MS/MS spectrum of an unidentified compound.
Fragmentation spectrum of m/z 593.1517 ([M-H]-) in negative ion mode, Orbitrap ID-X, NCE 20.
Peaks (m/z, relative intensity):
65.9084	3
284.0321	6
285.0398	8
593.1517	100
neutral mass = 594.1585
precursor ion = C27H29O15-
formula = C27H30O15
rdbe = 13
np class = Shikimates and Phenylpropanoids > Flavonoids > Flavonols
groups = phenol; alcohol; glycoside; benzene ring
name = Kaempferol 3-robinobioside
smiles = CC1OC(OCC2OC(Oc3c(-c4ccc(O)cc4)oc4cc(O)cc(O)c4c3=O)C(O)C(O)C2O)C(O)C(O)C1O
reported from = Ginkgo biloba, Camellia sinensis, Prunus avium, Morinda morindoides and 134 more
